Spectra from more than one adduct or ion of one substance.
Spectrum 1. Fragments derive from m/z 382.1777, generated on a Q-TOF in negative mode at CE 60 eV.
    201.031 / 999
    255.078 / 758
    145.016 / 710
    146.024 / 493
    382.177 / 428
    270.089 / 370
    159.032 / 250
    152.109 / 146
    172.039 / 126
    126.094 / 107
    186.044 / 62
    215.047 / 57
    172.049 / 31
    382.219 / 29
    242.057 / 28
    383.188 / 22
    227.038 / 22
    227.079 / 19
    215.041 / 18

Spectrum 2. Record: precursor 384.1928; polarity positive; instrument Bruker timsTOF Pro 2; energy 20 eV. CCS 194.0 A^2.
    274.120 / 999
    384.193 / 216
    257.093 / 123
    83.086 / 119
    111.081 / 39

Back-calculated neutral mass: 383.1850 from 382.1777 as [M-H]-, 383.1855 from 384.1928 as [M+H]+.
Q: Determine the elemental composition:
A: C21H25N3O4
Q: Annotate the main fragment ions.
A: from the [M-H]- precursor, 270.089 C14H12N3O3-, 255.078 C14H11N2O3-, 201.031 C10H5N2O3-, 146.024 C8H4NO2-, 145.016 C8H3NO2-
Q: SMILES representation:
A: N1C(=O)c2ccc(C(=O)N3CCC(NC(=O)C4CCCCC4)CC3)cc2C1=O
